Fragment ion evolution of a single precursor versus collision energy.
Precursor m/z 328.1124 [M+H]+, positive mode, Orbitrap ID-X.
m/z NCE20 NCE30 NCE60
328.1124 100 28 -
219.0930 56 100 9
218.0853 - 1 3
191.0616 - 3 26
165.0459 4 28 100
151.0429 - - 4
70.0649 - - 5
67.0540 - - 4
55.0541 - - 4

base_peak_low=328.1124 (C14H19FN3O3S+); base_peak_high=165.0459 (C8H6FN2O+)
formula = C14H18FN3O3S
smiles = O=S(C)(=O)N(C)C1CCN(c2nc3ccc(F)cc3o2)CC1
